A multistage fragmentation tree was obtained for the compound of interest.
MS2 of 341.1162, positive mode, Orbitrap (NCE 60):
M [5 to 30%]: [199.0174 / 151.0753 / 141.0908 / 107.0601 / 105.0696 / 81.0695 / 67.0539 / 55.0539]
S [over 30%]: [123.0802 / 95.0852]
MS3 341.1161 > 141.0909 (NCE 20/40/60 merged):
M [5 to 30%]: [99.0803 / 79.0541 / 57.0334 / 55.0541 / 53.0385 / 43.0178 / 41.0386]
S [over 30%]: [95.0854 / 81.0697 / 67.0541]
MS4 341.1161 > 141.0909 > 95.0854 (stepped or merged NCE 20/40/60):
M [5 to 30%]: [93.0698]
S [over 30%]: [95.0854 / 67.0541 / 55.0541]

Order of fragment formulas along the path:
C15H21N2O5S+ -(C7H8N2O3S)-> C8H13O2+ -(CH2O2)-> C7H11+
1. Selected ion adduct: [M+H]+
2. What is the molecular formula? C15H20N2O5S
3. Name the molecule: 3-(5,5-dimethyl-2-oxooxolan-3-yl)-N-(4-sulfamoylphenyl)propanamide
4. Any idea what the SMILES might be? CC1(C)CC(CCC(=O)Nc2ccc(S(N)(=O)=O)cc2)C(=O)O1
